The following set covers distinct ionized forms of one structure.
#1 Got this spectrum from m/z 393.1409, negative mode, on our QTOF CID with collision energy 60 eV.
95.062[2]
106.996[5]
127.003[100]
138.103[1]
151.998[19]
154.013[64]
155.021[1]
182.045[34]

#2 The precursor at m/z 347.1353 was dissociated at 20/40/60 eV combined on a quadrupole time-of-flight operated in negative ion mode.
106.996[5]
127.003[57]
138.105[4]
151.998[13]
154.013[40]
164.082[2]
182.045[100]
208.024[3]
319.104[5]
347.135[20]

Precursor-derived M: 348.1427 from 393.1409 as [M+HCOO]-, 348.1426 from 347.1353 as [M-H]-.
1. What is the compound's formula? C17H21FN4OS
2. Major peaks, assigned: from the [M+HCOO]- precursor, 182.045 C9H9FNS-; 154.013 C7H5FNS-; 151.998 C7H3FNS-; 127.003 C6H4FS-; 106.996 C6H3S-
3. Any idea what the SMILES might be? Cc1[nH]ncc1CCCNC(=O)NC1CCSc2c(F)cccc21
